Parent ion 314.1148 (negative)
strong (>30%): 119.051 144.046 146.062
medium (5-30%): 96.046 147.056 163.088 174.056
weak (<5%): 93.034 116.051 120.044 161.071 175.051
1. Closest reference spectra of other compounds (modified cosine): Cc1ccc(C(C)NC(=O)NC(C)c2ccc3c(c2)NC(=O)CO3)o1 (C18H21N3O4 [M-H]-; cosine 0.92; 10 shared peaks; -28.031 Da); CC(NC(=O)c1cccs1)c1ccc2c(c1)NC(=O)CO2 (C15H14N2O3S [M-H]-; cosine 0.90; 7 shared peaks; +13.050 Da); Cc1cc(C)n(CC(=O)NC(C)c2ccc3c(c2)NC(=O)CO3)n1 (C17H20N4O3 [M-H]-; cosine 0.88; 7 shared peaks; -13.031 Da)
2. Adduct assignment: [M-H]-
3. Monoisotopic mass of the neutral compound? 315.1219
4. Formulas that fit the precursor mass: C16H17N3O4 (+0.5 ppm), C9H23ClN5O3P (-2.0 ppm), C10H26N3O2PS2 (+5.3 ppm), C15H20F2NO2P (+6.7 ppm), C12H13N9O2 (+9.1 ppm); 44 CHNOPSFCl formulas within 10 ppm
5. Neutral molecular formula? C16H17N3O4
6. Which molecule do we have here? 3-[(furan-2-yl)methyl]-1-[1-(3-oxo-3,4-dihydro-2H-1,4-benzoxazin-6-yl)ethyl]urea
7. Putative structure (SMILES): CC(NC(=O)NCc1ccco1)c1ccc2c(c1)NC(=O)CO2
8. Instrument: Bruker timsTOF Pro 2
9. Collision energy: 60 eV
10. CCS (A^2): 173.6
